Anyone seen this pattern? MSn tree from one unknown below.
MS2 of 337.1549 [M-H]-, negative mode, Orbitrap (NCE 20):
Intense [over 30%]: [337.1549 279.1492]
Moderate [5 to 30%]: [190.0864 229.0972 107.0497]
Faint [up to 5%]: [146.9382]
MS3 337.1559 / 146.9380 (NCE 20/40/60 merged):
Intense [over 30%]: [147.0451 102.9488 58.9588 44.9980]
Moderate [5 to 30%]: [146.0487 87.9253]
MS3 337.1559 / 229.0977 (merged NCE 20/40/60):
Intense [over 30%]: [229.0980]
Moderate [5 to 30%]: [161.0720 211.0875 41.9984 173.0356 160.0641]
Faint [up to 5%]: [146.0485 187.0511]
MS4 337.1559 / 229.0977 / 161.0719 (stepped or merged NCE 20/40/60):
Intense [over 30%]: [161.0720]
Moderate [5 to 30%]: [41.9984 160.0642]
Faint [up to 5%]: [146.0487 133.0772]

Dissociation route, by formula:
C20H21N2O3-, minus C7H8O gives C13H13N2O2-, minus C4H4O gives C9H9N2O-
- From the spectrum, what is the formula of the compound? C20H22N2O3
- Canonical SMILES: Cc1ccc(NC(=O)COc2ccccc2C)cc1NC(=O)C1CC1
